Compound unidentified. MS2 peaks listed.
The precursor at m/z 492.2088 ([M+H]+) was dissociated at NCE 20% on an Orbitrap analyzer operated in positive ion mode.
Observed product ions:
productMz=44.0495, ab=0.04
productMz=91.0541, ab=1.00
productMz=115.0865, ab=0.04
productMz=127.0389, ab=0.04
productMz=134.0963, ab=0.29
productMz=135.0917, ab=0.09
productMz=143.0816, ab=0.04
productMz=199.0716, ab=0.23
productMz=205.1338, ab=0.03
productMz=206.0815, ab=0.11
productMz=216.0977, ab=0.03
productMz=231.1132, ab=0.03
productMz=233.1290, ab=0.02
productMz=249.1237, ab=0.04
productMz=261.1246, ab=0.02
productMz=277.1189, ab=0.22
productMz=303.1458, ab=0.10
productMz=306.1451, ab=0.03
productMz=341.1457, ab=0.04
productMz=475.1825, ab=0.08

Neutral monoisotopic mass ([M+H]+): 492.2088 - 1.0073 = 491.2015 Da
At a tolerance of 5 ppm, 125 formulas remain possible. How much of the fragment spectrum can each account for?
C17H34N9O2PS2 +0.1 ppm, 99%
C22H29N5O8 -0.2 ppm, 100%
C21H35FN3O5PS -0.8 ppm, 100%
C22H35ClFN3O4S -1.1 ppm, 100%
C25H34ClN3O3S +1.2 ppm, 100%
Tie-break: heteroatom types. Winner C22H29N5O8 (-0.2 ppm, RDBE 11); runner-up C25H34ClN3O3S needs more element kinds.
Peak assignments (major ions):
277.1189 C14H17N2O4+, loss of C8H13N3O4
206.0815 C11H12NO3+, loss of C11H18N4O5
199.0716 C8H11N2O4+, loss of C14H19N3O4
134.0963 C9H12N+, loss of C13H18N4O8
91.0541 C7H7+, loss of C15H23N5O8; benzyl/tropylium
Portions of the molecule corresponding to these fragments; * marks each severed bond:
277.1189 *C(=O)C(C)NC(=O)C(C)NC(=O)OCc1ccccc1
206.0815 *C(=O)C(C)NC(=O)OCc1ccccc1
199.0716 *N(CC(N)=O)C(=O)C=CC(=O)OCC
91.0541 *Cc1ccccc1
Final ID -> CCOC(=O)C=CC(=O)N(CC(N)=O)NC(=O)C(C)NC(=O)C(C)NC(=O)OCc1ccccc1 | C22H29N5O8
